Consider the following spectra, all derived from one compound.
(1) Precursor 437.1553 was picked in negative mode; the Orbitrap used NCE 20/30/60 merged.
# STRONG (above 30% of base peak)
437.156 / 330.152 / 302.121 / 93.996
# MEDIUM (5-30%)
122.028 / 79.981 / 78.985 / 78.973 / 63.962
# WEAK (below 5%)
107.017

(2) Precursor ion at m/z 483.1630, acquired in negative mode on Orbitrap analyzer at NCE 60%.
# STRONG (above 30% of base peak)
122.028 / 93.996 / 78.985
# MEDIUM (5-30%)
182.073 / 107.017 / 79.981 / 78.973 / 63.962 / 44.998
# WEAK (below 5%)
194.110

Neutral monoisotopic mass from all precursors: 438.1626 from 437.1553 as [M-H]-, 438.1648 from 483.1630 as [M+HCOO]-.
{"formula": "C21H30N2O4S2", "fragments": "from the [M-H]- precursor, 330.152 C19H24NO2S-; 302.121 C17H20NO2S-; 122.028 C3H8NO2S-; 93.996 CH4NO2S-; 78.985 CH3O2S-", "class": "Benzenoids > Benzene and substituted derivatives > Biphenyls and derivatives", "smiles": "CC(CNS(=O)(=O)C(C)C)c1ccc(-c2ccc(CCNS(C)(=O)=O)cc2)cc1", "name": "Mibampator"}
